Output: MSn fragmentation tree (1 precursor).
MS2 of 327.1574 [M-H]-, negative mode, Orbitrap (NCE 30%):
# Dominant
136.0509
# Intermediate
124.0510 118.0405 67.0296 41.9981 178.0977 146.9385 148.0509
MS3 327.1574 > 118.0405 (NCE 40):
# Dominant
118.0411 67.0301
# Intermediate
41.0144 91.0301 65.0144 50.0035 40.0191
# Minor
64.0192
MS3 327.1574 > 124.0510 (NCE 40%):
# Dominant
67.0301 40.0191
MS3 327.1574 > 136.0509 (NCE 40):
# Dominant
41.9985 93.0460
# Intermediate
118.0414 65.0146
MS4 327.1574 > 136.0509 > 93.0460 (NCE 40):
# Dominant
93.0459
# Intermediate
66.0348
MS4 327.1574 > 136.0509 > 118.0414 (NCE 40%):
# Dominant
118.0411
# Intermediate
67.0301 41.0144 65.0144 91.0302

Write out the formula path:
C16H19N6O2- -(C10H15N3O2)-> C6H4N3-
C16H19N6O2- -(C11H13N3O)-> C5H6N3O-
C16H19N6O2- -(C10H13N3O)-> C6H6N3O- -(CHNO)-> C5H5N2-
C16H19N6O2- -(C10H13N3O)-> C6H6N3O- -(H2O)-> C6H4N3-
Which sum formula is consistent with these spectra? C16H20N6O2. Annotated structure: CNC(=O)c1ccn(C2CCCN(c3ccncc3C(N)=O)C2)n1.
